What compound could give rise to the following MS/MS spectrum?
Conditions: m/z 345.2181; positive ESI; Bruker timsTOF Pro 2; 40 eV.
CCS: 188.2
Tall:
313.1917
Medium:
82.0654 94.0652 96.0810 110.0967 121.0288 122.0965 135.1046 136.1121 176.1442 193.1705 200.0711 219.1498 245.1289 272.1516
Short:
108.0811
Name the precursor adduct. [M+H]+. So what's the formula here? C20H28N2O3. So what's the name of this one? 1'-(2-cyclopropyl-2-methoxypropyl)-4,5-dihydro-3H-spiro[1,4-benzoxazepine-2,4'-piperidin]-5-one. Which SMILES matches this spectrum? COC(C)(CN1CCC2(CC1)CNC(=O)c1ccccc1O2)C1CC1.
